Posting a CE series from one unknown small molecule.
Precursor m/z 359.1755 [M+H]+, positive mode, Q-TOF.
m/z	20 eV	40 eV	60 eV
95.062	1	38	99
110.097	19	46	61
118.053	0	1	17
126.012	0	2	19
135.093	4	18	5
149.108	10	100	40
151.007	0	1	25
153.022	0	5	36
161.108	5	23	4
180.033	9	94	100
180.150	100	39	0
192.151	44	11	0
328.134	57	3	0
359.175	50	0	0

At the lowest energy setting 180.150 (C10H18N3+) is the base peak; at the highest, 180.033 (C8H7ClN3+) is.
Propose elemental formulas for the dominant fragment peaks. 328.134 C17H19ClN5+; 180.150 C10H18N3+; 180.033 C8H7ClN3+; 153.022 C7H6ClN2+; 151.007 C7H4ClN2+; 126.012 C6H5ClN+; 118.053 C7H6N2+; 110.097 C7H12N+. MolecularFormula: C18H23ClN6. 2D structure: Cc1c(Cl)cnc(NCC2CCCN(C)C2c2ccnn2C)c1C#N.
